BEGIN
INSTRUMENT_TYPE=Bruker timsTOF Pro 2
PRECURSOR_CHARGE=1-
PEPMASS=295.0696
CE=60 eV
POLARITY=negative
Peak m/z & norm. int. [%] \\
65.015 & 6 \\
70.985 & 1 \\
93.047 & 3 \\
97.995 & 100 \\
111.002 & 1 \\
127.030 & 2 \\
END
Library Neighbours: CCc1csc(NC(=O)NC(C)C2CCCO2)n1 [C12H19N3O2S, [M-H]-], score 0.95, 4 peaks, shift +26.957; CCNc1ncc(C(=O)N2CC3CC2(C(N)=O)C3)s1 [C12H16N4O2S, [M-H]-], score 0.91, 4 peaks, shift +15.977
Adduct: [M-H]-
Neutral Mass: 296.0766
Candidate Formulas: C12H16N4OS2 (+1.1 ppm), C9H14F6N2S (-4.4 ppm), C10H21N2O2PS2 (-4.5 ppm), C12H19ClFO3P (+8.2 ppm); 53 CHNOPSFCl formulas within 10 ppm
Formula: C12H16N4OS2
Smiles: c1(CC)cnc(NC(=O)NCc2nc(C)c(C)s2)s1
